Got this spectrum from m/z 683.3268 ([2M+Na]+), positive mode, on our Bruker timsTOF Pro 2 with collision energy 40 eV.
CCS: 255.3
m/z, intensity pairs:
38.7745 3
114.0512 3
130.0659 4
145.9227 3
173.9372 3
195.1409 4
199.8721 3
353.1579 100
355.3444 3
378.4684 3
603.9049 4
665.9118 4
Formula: C17H22N4O3
Fragments: 353.1579 C17H22N4NaO3+; 130.0659 C9H8N+
Smiles: CCc1ccoc1C(=O)N1CCC(c2cc(O)nc(N(C)C)n2)C1
